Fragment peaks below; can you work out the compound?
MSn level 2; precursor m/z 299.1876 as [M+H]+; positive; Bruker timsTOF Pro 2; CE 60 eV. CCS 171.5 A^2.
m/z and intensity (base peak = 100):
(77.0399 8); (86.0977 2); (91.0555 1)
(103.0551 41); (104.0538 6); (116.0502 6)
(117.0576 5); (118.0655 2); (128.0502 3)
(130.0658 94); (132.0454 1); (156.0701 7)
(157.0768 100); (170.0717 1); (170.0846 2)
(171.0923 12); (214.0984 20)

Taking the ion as [M+H]+, the neutral mass is 299.1876 - 1.0073 = 298.1803 Da.
A 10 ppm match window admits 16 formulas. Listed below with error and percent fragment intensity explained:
C17H22N4O +3.2 ppm, 92%
C9H26N6O3S +5.4 ppm, 47%
C10H19FN10 +8.4 ppm, 52%
With C17H22N4O, the peak at m/z 132.0454 becomes C8H6NO+; with C10H19FN10 it stays unassigned.
C17H22N4O (+3.2 ppm, RDBE 9) gives the best fit to the product ions.
The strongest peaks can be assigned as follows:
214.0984 C12H12N3O+, loss of piperidine (C5H11N)
171.0923 C11H11N2+, loss of C6H12N2O
157.0768 C10H9N2+, loss of C7H14N2O
156.0701 C10H8N2+, loss of C7H15N2O
117.0576 C8H7N+, loss of C9H16N3O
116.0502 C8H6N+, loss of C9H17N3O
77.0399 C6H5+, loss of C11H18N4O; phenyl
We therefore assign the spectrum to C(NC(=O)N1CCCCC1)c1ccccc1-n1ccnc1C, a compound of formula C17H22N4O.
